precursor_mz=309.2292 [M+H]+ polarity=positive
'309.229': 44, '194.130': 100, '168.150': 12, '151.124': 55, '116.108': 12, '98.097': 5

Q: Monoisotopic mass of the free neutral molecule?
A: 308.2212
Q: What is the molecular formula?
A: C16H28N4O2
Q: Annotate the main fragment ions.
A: 194.130 C10H16N3O+; 168.150 C9H18N3+; 151.124 C9H15N2+; 116.108 C6H14NO+; 98.097 C6H12N+
Q: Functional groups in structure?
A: alcohol; urea; pyrazole
Q: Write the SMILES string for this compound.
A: Cc1nn(C)c(C)c1CC(C)NC(=O)NC1CCCCC1O
Q: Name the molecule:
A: 1-(2-hydroxycyclohexyl)-3-[1-(1,3,5-trimethyl-1H-pyrazol-4-yl)propan-2-yl]urea
Q: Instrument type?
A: Bruker timsTOF Pro 2
Q: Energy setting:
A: 20 eV
Q: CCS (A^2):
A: 171.2
